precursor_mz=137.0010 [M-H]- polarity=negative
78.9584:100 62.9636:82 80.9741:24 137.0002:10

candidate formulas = C3H7O4P (+0.6 ppm), C4H7ClO3 (-0.7 ppm)
formula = C3H7O4P
fragments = 80.9741 H2O3P-; 78.9584 O3P-; 62.9636 O2P-
class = Organic phosphonic acids and derivatives / Organic phosphonic acids
smiles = CC1OC1P(=O)(O)O
name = Fosfomycin
instrument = Orbitrap ID-X
collision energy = NCE 30%
